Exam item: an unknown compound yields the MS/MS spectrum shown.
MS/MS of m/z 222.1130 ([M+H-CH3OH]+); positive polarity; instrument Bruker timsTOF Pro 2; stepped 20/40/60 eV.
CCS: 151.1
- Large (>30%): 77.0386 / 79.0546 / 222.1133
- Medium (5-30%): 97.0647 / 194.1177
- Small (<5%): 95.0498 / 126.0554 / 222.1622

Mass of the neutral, [M+H-CH3OH]+ basis: 222.1130 + 31.0189 = 253.1319 Da
My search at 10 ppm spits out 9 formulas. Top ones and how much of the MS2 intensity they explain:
C13H19NO4 +2.1 ppm, 100%
C11H21F2NOS +2.9 ppm, 40%
C7H20N5O3P +6.2 ppm, 70%
C11H16FN5O -7.7 ppm, 85%
Under C13H19NO4, m/z 194.1177 reads as C11H16NO2+; under C11H16FN5O it has no valid formula.
Note: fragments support C13H19NO4 best. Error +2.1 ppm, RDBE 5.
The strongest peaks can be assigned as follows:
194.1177 C11H16NO2+, loss of carbon monoxide (CO)
126.0554 C6H8NO2+, loss of C6H8O
97.0647 C6H9O+, loss of C6H7NO2
79.0546 C6H7+, loss of C6H9NO3
77.0386 C6H5+, loss of C6H11NO3
Pieces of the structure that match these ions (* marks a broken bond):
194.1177 *C1CCC1C(=O)NC1CC2CCC1O2
126.0554 *NC(=O)C1CCC1C(*)=O
97.0647 *C1CC2CCC1O2
Identified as methyl 2-({7-oxabicyclo[2.2.1]heptan-2-yl}carbamoyl)cyclobutane-1-carboxylate (C13H19NO4); SMILES: O=C(NC1CC2CCC1O2)C1CCC1C(=O)OC
